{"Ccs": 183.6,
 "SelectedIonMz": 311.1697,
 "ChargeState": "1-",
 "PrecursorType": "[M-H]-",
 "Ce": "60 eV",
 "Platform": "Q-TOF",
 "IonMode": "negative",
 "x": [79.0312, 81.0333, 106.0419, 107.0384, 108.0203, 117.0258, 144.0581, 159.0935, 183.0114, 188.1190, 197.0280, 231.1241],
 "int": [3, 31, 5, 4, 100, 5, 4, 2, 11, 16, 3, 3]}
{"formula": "C15H22F2N4O", "smiles": "n1cc(NC(=O)N2CC=C(C(C)(C)C)CC2)cn1CC(F)F"}
